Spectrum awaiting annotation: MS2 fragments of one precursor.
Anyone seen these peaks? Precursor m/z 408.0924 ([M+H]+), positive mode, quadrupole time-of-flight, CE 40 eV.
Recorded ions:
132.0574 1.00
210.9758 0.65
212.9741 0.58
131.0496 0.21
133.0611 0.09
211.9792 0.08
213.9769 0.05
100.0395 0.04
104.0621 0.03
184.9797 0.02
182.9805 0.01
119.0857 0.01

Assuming [M+H]+, what neutral mass results? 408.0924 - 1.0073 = 407.0851 Da.
The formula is C18H22BrN3O3 (+1.6 ppm, RDBE 9).
Fragment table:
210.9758 C9H8BrO+, loss of C9H15N3O2
132.0574 C7H6N3+, loss of C11H17BrO3
131.0496 C9H7O+, loss of C9H16BrN3O2
104.0621 C8H8+, loss of C10H15BrN3O3
100.0395 C4H6NO2+, loss of C14H17BrN2O
Matched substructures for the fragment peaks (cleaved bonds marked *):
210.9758 *C1CCOc2c(Br)cccc21
131.0496 *c1cccc2c1OCCC2*
Assigned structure CC(C)(C)c1noc(CCC(=O)NC2CCOc3c(Br)cccc32)n1; molecular formula C18H22BrN3O3.
